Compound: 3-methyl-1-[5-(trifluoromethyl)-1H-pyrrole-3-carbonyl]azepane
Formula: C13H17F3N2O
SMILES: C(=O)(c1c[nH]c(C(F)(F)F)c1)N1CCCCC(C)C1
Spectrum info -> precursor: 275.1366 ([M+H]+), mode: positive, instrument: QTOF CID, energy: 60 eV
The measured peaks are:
MINOR (<5%): m/z 87.0046, 116.0309
INTERMEDIATE (5-30%): m/z 162.0171
DOMINANT (>30%): m/z 114.0156, 142.0110
